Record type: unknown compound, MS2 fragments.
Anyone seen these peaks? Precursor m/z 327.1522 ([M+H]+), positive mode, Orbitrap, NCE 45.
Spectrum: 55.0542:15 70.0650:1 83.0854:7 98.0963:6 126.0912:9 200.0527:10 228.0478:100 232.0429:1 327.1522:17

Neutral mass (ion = [M+H]+): 327.1522 - 1.0073 = 326.1449 Da.
Mass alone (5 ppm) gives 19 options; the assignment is C19H22N2OS, error -1.1 ppm, RDBE 10.
Main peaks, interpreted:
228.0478 C13H10NOS+, loss of C6H13N
200.0527 C12H10NS+, loss of C7H13NO
126.0912 C7H12NO+, loss of C12H11NS
83.0854 C6H11+, loss of C13H12N2OS
55.0542 C4H7+, loss of C15H16N2OS
Structure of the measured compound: 1-[4-(2-CYCLOPROPYL-1,3-THIAZOL-4-YL)BENZOYL]AZEPANE, C19H22N2OS, O=C(c1ccc(-c2csc(C3CC3)n2)cc1)N1CCCCCC1.
